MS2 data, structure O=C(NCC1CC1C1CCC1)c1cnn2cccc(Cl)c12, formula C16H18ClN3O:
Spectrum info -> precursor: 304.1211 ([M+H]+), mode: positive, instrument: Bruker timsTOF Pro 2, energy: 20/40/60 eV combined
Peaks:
116.037	41	C7H4N2+
123.996	64
151.006	78	C7H4ClN2+
179.001	999	C8H4ClN2O+
196.028	32	C8H7ClN3O+
CCS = 250.6
